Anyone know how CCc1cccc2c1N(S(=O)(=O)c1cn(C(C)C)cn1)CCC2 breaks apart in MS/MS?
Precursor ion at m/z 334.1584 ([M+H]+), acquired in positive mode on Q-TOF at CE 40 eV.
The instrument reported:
131.0740 3 C9H9N+
132.0815 4 C9H10N+
146.0977 53 C10H12N+
160.1132 10 C11H14N+
161.1212 100 C11H15N+
Ion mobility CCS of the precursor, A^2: 176.9
